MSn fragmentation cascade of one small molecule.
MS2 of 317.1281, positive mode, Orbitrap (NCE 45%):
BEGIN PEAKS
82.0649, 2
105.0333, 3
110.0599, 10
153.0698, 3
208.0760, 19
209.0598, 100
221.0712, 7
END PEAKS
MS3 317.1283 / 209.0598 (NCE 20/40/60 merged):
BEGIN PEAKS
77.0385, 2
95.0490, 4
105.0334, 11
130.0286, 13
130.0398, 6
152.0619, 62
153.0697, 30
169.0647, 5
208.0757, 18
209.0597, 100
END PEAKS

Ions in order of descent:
C20H17N2O2+, minus C6H8N2 gives C14H9O2+
ADDUCT	[M+H]+
FORMULA	C20H16N2O2
SMILES	O=C(NCc1cccnc1)c1ccccc1C(=O)c1ccccc1
